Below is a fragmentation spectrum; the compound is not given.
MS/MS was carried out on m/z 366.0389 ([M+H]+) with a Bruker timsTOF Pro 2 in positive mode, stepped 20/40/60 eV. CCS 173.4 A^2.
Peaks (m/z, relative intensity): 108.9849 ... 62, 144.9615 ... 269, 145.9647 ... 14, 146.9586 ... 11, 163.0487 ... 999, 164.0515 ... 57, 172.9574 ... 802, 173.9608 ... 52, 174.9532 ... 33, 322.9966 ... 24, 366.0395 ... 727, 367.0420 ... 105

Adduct [M+H]+ -> M = 366.0389 - 1.0073 = 365.0316 Da
formula_candidates=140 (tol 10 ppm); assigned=C14H12Cl2F3N3O; error=+1.8 ppm; rdbe=8
Going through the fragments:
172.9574 C7H3Cl2O+, loss of C7H10F3N3
163.0487 C6H6F3N2+, loss of C8H7Cl2NO
Verdict: CN(Cc1nccn1CC(F)(F)F)C(=O)c1cccc(Cl)c1Cl (formula C14H12Cl2F3N3O).
